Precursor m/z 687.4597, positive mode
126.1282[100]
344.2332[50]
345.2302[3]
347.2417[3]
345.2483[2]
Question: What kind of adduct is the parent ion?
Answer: [2M+H]+
Question: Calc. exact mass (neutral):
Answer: 343.2260
Question: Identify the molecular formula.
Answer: C20H29N3O2
Question: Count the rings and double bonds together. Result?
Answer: 8
Question: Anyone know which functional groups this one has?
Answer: amide; lactam; tertiary amine; benzene ring; piperidine
Question: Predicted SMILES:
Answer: CC(C)(C(=O)Nc1cccc(C2CCCC(=O)N2)c1)N1CCCCC1
Question: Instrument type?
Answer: Bruker timsTOF Pro 2
Question: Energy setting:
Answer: 60 eV
Question: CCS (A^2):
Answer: 256.9
